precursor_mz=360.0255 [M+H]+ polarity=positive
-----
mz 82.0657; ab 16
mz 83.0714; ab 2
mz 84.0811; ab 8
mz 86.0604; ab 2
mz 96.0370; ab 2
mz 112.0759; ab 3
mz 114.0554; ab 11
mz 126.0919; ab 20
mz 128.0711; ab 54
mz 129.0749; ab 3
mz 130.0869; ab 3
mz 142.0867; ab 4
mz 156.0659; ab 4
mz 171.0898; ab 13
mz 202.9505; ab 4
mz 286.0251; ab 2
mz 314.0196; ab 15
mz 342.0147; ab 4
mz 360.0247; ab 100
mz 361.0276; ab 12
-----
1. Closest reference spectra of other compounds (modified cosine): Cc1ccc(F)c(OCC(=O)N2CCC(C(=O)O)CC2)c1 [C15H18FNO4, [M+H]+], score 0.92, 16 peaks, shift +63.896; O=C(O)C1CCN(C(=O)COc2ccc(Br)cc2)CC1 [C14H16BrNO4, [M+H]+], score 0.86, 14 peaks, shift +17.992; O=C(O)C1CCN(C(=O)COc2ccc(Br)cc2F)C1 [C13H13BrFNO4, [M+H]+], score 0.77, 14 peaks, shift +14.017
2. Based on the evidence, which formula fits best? C14H15BrFNO4
3. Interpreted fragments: 314.0196 C13H14BrFNO2+, 171.0898 C8H13NO3+, 156.0659 C7H10NO3+, 128.0711 C6H10NO2+, 126.0919 C7H12NO+, 114.0554 C5H8NO2+, 84.0811 C5H10N+, 82.0657 C5H8N+
4. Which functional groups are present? carboxylic acid, amide, benzene ring, piperidine, aryl fluoride, aryl bromide
5. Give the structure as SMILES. O=C(O)C1CCN(C(=O)COc2ccc(Br)cc2F)CC1
6. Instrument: Bruker timsTOF Pro 2
7. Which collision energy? stepped 20/40/60 eV
